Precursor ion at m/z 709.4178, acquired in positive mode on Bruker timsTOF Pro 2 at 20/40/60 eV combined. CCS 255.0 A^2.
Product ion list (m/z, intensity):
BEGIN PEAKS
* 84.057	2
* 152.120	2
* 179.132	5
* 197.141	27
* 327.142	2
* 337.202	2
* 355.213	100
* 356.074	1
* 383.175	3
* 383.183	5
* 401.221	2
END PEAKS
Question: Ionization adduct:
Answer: [2M+H]+
Question: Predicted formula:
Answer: C20H26N4O2
Question: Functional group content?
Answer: amide, alcohol, benzene ring, piperidine
Question: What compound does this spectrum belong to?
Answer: 2-(3-cyclopropylphenyl)-1-{3-hydroxy-3-[(4-methyl-4H-1,2,4-triazol-3-yl)methyl]piperidin-1-yl}ethan-1-one
Question: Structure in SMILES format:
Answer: Cn1cnnc1CC1(O)CCCN(C(=O)Cc2cccc(C3CC3)c2)C1
